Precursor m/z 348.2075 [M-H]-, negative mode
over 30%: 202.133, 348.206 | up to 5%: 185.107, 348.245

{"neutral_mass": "349.2154", "candidate_formulas": "C14H31N5O3S (0.0 ppm), C22H27N3O (-1.8 ppm), C17H27F4N3 (+1.9 ppm); 10 CHNOPSFCl formulas within 5 ppm", "formula": "C22H27N3O", "precursor_ion": "C22H26N3O-", "smiles": "c12ccccc1[nH]c(C(CC(C)C)NC(=O)CCCc1ccccc1)n2", "instrument": "Orbitrap ID-X", "collision_energy": "NCE 20"}
